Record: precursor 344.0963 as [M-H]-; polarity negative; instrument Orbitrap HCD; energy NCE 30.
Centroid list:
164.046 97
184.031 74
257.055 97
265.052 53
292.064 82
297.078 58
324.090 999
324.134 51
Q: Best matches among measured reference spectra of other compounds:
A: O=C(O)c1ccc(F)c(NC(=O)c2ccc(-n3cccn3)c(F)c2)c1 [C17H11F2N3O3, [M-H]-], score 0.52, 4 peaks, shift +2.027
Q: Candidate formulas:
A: C16H13F2N5O2 (-0.4 ppm), C11H14ClF2N9 (+2.0 ppm), C18H17ClFN3O (-2.4 ppm); 38 CHNOPSFCl formulas within 5 ppm
Q: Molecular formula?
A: C16H13F2N5O2
Q: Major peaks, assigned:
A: 324.090 C16H11FN5O2-; 292.064 C15H7FN5O-; 184.031 C10H3FN3-
Q: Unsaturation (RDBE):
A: 12
Q: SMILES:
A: COC(=O)c1cnn(-c2cc(Nc3c(F)cccc3F)ncn2)c1C
